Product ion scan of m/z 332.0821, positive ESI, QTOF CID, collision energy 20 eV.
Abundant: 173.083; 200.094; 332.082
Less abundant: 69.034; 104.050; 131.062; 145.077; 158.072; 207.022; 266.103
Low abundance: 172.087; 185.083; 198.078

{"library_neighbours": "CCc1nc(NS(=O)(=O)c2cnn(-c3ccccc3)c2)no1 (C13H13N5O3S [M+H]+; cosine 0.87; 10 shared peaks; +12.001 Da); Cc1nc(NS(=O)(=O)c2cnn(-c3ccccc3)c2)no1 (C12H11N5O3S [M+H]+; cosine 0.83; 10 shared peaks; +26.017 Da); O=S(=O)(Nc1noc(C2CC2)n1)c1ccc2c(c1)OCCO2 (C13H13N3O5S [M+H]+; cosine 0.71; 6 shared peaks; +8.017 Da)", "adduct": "[M+H]+", "candidate_formulas": "C14H13N5O3S (+2.8 ppm), C15H14N3O4P (+7.9 ppm), C11H15Cl2N7O (+10.0 ppm); 77 CHNOPSFCl formulas within 10 ppm", "formula": "C14H13N5O3S", "fragments": "207.022 C9H7N2O2S+; 145.077 C9H9N2+", "groups": "sulfonamide, benzene ring, pyrazole", "smiles": "O=S(=O)(Nc1noc(C2CC2)n1)c1cnn(-c2ccccc2)c1"}
